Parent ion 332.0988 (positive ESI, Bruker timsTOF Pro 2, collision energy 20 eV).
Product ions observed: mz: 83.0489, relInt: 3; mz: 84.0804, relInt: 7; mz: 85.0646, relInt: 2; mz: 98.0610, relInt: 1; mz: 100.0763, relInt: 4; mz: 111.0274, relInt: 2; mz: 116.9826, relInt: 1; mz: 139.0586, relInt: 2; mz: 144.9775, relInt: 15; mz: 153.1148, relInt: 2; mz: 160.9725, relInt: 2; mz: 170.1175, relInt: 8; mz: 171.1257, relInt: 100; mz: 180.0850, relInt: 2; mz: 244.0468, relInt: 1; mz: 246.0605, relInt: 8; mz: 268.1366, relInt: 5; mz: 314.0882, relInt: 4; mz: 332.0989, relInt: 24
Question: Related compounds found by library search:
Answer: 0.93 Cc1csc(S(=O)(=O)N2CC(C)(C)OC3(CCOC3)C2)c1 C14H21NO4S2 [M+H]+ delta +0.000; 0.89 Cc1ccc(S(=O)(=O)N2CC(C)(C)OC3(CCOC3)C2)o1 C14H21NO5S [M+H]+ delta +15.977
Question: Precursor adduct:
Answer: [M+H]+
Question: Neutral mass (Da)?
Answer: 331.0912
Question: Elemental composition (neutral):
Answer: C14H21NO4S2
Question: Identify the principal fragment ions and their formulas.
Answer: 246.0605 C10H16NO2S2+, 171.1257 C9H17NO2+, 170.1175 C9H16NO2+, 144.9775 C5H5OS2+, 84.0804 C5H10N+
Question: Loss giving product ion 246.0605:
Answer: C4H6O2
Question: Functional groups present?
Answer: sulfonamide; morpholine; thiophene
Question: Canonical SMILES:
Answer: Cc1ccsc1S(=O)(=O)N1CC(C)(C)OC2(CCOC2)C1
